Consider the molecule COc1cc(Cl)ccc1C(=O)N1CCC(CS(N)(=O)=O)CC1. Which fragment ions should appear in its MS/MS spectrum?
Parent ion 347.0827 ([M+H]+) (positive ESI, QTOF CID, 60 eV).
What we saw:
169.0056 100 C8H6ClO2+
125.9869 70
110.9999 44 C6H4Cl+
153.9823 15 C7H3ClO2+
77.0384 9 C6H5+
138.9949 7 C7H4ClO+
113.0158 5 C6H6Cl+
97.9916 4
75.0231 4 C6H3+
139.0061 3
141.0106 3 C7H6ClO+
74.0146 2 C6H2+
